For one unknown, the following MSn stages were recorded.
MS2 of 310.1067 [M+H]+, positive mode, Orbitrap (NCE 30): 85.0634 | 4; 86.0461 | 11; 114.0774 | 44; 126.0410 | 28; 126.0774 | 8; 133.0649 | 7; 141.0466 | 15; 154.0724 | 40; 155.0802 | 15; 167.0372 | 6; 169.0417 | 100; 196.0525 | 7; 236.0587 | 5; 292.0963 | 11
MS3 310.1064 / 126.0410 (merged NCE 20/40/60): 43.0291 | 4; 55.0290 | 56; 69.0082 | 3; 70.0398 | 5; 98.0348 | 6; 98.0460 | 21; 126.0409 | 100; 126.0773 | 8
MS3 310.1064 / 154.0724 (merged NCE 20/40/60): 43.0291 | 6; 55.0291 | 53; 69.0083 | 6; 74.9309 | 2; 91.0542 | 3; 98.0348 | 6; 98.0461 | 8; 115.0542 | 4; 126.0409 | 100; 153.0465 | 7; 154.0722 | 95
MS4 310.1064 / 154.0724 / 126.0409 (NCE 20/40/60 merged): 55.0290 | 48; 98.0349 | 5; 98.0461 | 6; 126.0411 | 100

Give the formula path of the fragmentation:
C13H17ClN5O2+, minus C10H13ClO gives C3H4N5O+
C13H17ClN5O2+, minus C8H9ClO gives C5H8N5O+, minus C2H4 gives C3H4N5O+
Which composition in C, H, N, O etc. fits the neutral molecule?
C13H16ClN5O2
Which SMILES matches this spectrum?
CCn1nnc(NC(=O)COc2cc(C)c(Cl)c(C)c2)n1
